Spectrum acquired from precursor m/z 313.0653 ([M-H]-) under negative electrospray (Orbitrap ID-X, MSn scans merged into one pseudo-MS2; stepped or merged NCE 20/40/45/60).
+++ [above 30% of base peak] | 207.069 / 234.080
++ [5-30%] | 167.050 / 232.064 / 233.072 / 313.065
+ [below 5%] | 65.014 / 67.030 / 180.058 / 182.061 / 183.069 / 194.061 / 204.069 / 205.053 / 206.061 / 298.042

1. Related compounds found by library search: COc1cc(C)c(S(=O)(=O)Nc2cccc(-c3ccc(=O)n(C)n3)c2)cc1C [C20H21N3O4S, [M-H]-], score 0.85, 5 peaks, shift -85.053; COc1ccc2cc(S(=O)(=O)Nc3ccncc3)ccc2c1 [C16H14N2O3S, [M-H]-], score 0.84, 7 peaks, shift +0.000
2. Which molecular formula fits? C16H14N2O3S
3. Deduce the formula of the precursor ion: C16H13N2O3S-
4. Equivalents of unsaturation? 11
5. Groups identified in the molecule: methoxy; sulfonamide; benzene ring; pyridine
6. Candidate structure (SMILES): COc1ccc(S(=O)(=O)Nc2ccncc2)c2ccccc12
7. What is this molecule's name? 4-methoxy-N-(pyridin-4-yl)naphthalene-1-sulfonamide
